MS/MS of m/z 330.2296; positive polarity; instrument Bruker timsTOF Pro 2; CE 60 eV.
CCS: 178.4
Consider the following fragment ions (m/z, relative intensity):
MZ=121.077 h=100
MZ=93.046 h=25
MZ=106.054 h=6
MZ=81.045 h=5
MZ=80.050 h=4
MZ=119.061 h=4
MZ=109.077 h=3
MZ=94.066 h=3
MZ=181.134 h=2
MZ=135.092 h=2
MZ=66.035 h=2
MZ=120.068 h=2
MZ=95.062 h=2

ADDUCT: [M+H]+
FORMULA: C18H27N5O
RDBE: 8
SMILES: CCn1nccc1C1OCCCC1CNC(C)c1nccnc1C
